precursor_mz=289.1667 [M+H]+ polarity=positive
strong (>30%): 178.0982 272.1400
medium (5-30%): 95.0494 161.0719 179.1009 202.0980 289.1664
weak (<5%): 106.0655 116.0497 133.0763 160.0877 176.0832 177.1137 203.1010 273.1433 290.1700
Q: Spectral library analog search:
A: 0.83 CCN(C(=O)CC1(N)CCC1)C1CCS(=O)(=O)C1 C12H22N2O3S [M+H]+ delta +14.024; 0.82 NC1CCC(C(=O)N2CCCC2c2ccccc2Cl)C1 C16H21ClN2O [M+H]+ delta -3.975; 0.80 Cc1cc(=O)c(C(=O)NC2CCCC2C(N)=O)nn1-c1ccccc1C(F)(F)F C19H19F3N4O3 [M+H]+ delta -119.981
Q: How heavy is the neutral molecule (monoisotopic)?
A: 288.1586
Q: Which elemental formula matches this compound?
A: C15H20N4O2
Q: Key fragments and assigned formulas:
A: 272.1400 C15H18N3O2+, 202.0980 C11H12N3O+, 178.0982 C9H12N3O+, 161.0719 C9H9N2O+, 95.0494 C6H7O+
Q: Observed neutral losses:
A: H3N (ammonia) to 272.1400
Q: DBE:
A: 8
Q: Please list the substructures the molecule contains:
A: amide, piperidine, pyrazole, alkyne
Q: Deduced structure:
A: CC(C)C#CC(=O)N1CCCCC1c1[nH]ncc1C(N)=O
Q: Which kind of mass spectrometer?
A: Bruker timsTOF Pro 2
Q: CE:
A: stepped 20/40/60 eV
Q: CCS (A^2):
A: 172.3
